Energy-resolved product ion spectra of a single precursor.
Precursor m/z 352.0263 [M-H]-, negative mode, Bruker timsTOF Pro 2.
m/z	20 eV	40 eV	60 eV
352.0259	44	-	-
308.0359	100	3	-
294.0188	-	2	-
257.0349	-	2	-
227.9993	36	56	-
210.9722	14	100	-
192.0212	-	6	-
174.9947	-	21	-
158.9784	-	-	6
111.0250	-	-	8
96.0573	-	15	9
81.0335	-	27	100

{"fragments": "308.0359 C14H12Cl2N3O-; 227.9993 C10H8Cl2NO-; 210.9722 C10H5Cl2O-; 174.9947 C10H4ClO-; 96.0573 C4H6N3-", "formula": "C15H13Cl2N3O3", "smiles": "O=C(O)Cn1ccc(NC(=O)C2CC2c2ccc(Cl)cc2Cl)n1", "name": "2-{3-[2-(2,4-dichlorophenyl)cyclopropaneamido]-1H-pyrazol-1-yl}acetic acid"}
